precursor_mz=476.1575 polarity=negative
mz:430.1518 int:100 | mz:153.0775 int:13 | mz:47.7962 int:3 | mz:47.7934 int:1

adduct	[M+HCOO]-
formula	C23H21N5O4
fragments	430.1518 C23H20N5O4-
groups	ester; alcohol; methoxy; urea; benzene ring; alkyne
smiles	c1(NC(=O)N2CCn3nnc(CO)c3C2)cccc(C#Cc2cccc(C(=O)OC)c2)c1
instrument	Orbitrap ID-X
collision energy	15% (normalized)
